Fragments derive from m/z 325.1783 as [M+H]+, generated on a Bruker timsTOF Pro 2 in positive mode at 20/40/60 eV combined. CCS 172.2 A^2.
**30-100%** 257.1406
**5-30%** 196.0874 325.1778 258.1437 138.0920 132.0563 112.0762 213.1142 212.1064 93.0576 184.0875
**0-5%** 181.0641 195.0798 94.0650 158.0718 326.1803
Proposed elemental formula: C17H20N6O. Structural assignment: C1CC(C(=O)NCCn2ccnc2)CCN1c1ccc(C#N)cn1.
